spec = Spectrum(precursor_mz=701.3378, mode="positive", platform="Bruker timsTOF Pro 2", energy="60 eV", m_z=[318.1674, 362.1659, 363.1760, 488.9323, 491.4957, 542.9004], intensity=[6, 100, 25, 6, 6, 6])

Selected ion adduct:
[2M+Na]+
Which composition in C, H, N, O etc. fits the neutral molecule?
C20H22FN3O
Calc. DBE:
11
